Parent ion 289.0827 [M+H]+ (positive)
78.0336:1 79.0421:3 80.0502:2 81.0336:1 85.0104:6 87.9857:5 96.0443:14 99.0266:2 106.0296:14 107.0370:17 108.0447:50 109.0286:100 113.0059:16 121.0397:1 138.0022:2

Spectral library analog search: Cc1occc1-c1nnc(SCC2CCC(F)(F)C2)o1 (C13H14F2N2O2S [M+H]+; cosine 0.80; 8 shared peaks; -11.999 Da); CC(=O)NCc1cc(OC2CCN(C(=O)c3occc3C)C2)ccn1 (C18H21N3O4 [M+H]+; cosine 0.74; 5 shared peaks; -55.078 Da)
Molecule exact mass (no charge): 288.0744
Based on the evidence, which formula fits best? C12H14F2N2O2S
Note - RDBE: 6
Identify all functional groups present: thioether, furan
Can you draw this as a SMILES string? CCC(F)(F)CCSc1nnc(-c2ccoc2C)o1
MS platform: Bruker timsTOF Pro 2
CE: 60 eV
Collision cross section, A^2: 160.8
